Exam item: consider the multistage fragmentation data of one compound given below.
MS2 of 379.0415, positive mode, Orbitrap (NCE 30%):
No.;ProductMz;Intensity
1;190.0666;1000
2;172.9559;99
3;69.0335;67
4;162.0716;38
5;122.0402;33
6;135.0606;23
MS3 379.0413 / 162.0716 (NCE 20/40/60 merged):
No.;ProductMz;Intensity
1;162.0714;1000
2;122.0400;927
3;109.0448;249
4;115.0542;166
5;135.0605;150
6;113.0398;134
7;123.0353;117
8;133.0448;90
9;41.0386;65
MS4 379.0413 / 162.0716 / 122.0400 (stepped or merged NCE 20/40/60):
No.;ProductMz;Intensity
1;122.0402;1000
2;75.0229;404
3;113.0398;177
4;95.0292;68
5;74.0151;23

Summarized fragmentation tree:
C18H14Cl2FN2O2+, minus C8H5Cl2NO2 gives C10H9FN+, minus C3H4 gives C7H5FN+
{"adduct": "[M+H]+", "formula": "C18H13Cl2FN2O2", "smiles": "O=C(NCCc1coc(-c2ccc(F)cc2)n1)c1cccc(Cl)c1Cl", "name": "2,3-dichloro-N-{2-[2-(4-fluorophenyl)-1,3-oxazol-4-yl]ethyl}benzamide"}
